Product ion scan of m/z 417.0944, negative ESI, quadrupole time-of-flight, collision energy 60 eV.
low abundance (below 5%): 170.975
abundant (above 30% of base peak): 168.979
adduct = [M+HCOO]-
candidate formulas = C16H16ClF3N4O (-0.7 ppm), C14H21ClN6S2 (+1.2 ppm), C10H19F2N6O3PS (+4.6 ppm), C21H18F2O2S (-9.0 ppm), C19H12F4N4 (-9.7 ppm); 151 CHNOPSFCl formulas within 10 ppm
formula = C16H16ClF3N4O
groups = amide, secondary amine, benzene ring, pyrrolidine, pyrazole, trifluoromethyl, aryl chloride
smiles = C1NCCC1NC(=O)c1ccc(Cn2cc(Cl)c(C(F)(F)F)n2)cc1
name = 4-{[4-chloro-3-(trifluoromethyl)-1H-pyrazol-1-yl]methyl}-N-(pyrrolidin-3-yl)benzamide
